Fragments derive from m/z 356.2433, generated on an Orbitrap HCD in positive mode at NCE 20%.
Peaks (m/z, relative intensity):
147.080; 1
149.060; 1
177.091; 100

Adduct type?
[M+NH4]+
Mass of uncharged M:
338.2093
Empirical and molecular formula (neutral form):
C19H30O5
Compound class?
Benzodioxoles
Please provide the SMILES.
C(COCCCC)OCCOCc1cc2c(cc1CCC)OCO2
Title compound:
Piperonyl butoxide
